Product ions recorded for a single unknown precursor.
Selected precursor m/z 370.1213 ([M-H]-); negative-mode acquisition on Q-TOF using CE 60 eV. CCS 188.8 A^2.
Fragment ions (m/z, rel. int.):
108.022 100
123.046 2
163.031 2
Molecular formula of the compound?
C19H18FN3O4
Does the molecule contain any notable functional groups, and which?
amide, methoxy, benzene ring, pyrimidine, aryl fluoride
Canonical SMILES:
COc1ccccc1OCCNC(=O)Cn1cnc2cc(F)ccc2c1=O
